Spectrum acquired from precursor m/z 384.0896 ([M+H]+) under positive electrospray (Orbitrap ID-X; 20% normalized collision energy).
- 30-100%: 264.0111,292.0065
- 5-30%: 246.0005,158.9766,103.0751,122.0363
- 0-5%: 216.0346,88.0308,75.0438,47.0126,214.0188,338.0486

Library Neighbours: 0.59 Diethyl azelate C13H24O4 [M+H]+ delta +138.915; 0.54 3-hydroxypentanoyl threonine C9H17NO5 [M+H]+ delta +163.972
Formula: C15H24Cl2NO4P
Class: Halobenzenes
Smiles: CCOC(OCC)P(=O)(O)CCCNCc1ccc(Cl)c(Cl)c1
